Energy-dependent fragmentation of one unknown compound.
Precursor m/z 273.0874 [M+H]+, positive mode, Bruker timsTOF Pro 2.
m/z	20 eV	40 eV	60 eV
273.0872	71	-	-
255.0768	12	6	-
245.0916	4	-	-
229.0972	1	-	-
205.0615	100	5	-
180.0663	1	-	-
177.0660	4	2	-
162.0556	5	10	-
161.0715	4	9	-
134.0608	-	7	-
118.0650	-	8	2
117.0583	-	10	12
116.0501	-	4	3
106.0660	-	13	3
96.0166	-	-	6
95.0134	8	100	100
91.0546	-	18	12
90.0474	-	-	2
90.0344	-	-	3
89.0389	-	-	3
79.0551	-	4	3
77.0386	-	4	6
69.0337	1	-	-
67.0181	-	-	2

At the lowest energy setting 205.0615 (C10H9N2O3+) is the base peak; at the highest, 95.0134 (C5H3O2+) is.
formula	C14H12N2O4
smiles	C(=O)(Nc1cccc(N2CCOC2=O)c1)c1ccco1
